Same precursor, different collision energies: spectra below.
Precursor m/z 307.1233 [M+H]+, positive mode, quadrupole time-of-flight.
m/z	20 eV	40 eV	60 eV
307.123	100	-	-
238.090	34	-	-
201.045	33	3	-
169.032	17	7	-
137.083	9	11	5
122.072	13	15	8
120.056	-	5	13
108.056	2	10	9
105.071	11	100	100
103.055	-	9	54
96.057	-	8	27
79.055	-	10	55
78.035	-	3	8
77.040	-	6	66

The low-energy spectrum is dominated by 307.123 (C14H19N4O2S+), the high-energy spectrum by 105.071 (C8H9+).
What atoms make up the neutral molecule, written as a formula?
C14H18N4O2S
Inferred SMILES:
Cc1ccc(S(=O)(=O)N2CCCC2c2ncn[nH]2)c(C)c1
Exam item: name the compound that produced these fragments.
5-[(2S)-1-(2,4-dimethylbenzenesulfonyl)pyrrolidin-2-yl]-1H-1,2,4-triazole
